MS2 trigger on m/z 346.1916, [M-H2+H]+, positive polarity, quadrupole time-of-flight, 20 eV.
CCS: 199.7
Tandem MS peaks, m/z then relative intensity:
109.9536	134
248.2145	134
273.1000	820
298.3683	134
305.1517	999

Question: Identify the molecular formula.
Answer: C22H25N3O
Question: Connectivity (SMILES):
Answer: Cc1ccc(NCc2cnc3ccccc3c2)cc1C(=O)N(C)C(C)C
